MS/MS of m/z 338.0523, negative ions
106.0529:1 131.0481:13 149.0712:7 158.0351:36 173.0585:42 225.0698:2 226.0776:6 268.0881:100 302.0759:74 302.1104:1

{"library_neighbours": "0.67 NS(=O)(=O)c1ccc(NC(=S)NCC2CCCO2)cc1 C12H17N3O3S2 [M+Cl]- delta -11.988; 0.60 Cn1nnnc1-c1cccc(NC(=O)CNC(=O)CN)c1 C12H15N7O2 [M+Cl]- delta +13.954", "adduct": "[M+Cl]-", "formula": "C15H14FN3OS", "fragments": "302.0759 C15H13FN3OS-, 149.0712 C8H9N2O-", "groups": "amide; aniline nitrogen; benzene ring; aryl fluoride", "smiles": "CC(=O)Nc1ccc(NC(=S)Nc2ccc(F)cc2)cc1", "instrument": "Orbitrap ID-X", "collision_energy": "merged NCE 15/20/60"}
